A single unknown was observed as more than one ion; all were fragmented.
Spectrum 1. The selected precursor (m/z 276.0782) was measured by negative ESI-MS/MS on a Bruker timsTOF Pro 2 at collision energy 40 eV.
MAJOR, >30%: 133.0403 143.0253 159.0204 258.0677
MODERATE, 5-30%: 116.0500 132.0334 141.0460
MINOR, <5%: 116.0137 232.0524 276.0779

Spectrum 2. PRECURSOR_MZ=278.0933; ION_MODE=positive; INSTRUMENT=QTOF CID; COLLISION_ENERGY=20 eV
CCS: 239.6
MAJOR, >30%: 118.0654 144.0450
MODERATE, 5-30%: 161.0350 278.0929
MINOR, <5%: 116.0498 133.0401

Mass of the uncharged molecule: 277.0855 from 276.0782 as [M-H]-; 277.0860 from 278.0933 as [M+H]+.
- Chemical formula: C16H11N3O2
- Interpreted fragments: from the [M+H]+ precursor, 161.0350 C8H5N2O2+; 144.0450 C9H6NO+; 118.0654 C8H8N+
- Structure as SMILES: N#Cc1ccc(O)c(NC(=O)c2ccc3[nH]ccc3c2)c1
- Compound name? N-(5-cyano-2-hydroxyphenyl)-1H-indole-5-carboxamide
